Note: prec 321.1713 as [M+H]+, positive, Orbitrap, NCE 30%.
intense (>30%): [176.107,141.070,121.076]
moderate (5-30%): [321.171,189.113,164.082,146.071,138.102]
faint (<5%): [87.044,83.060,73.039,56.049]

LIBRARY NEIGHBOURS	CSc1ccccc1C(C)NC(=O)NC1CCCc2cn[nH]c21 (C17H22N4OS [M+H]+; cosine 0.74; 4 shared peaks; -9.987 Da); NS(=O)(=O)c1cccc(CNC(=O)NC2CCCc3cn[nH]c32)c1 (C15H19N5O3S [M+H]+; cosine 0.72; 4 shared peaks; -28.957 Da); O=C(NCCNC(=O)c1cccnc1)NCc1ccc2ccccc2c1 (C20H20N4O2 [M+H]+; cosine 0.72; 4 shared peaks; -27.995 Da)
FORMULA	C19H20N4O
PRECURSOR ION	C19H21N4O+
SMILES	O=C(NCc1cccc2ccccc12)NC1CCn2nccc2C1
